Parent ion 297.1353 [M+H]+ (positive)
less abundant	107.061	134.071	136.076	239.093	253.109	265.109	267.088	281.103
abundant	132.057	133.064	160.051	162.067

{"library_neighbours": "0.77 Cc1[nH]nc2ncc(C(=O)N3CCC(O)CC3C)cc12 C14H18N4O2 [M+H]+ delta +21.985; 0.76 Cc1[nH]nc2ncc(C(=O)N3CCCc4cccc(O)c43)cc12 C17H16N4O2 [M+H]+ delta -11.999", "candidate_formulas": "C9H16N10S (0.0 ppm), C16H16N4O2 (+2.4 ppm), C10H18F2N4O4 (-5.4 ppm); 29 CHNOPSFCl formulas within 10 ppm", "formula": "C16H16N4O2", "precursor_ion": "C16H17N4O2+", "smiles": "COc1ccc(N(C)C(=O)c2cnc3c(cnn3C)c2)cc1", "name": "N-(4-methoxyphenyl)-N,1-dimethyl-1H-pyrazolo[3,4-b]pyridine-5-carboxamide", "instrument": "Bruker timsTOF Pro 2", "collision_energy": "40 eV", "ccs": "169.9"}
